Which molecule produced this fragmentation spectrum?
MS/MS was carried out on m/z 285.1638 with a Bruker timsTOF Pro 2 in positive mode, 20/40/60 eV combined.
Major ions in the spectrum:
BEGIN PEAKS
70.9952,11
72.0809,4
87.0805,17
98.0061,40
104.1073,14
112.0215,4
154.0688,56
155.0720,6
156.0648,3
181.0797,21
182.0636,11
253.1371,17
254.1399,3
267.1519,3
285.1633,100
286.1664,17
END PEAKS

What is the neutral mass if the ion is [M+H]+? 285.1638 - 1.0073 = 284.1565 Da.
18 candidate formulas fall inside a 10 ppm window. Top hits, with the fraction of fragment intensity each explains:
C14H24N2O2S +2.4 ppm, 87%
C12H26FO4P +4.4 ppm, 28%
C7H21FN8OS +7.8 ppm, 60%
Most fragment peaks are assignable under C14H24N2O2S, so it is kept (+2.4 ppm, RDBE 4).
Main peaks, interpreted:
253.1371 C13H21N2OS+, loss of methanol (CH4O)
182.0636 C9H12NOS+, loss of C5H13NO
181.0797 C9H13N2S+, loss of C5H12O2
154.0688 C8H12NS+, loss of C6H13NO2
104.1073 C5H14NO+, loss of C9H11NOS
98.0061 C4H4NS+, loss of C10H21NO2
87.0805 C5H11O+, loss of C9H14N2OS
Assign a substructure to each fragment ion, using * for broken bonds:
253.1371 *CC(CC)NC(=O)Cc1csc(C(C)(C)C)n1
182.0636 *C(=O)Cc1csc(C(C)(C)C)n1
154.0688 *Cc1csc(C(C)(C)C)n1
104.1073 *NC(CC)COC
These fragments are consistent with 2-(2-tert-butyl-1,3-thiazol-4-yl)-N-(1-methoxybutan-2-yl)acetamide, C14H24N2O2S (CCC(COC)NC(=O)Cc1csc(C(C)(C)C)n1).
